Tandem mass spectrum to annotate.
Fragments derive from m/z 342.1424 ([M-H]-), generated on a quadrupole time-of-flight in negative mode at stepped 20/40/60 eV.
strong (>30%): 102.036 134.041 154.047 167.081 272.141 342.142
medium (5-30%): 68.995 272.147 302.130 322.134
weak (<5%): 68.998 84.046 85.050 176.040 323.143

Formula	C16H20F3N3O2
Smiles	C1CCC(=O)N1CCCNC(=O)NC(c1ccccc1)C(F)(F)F
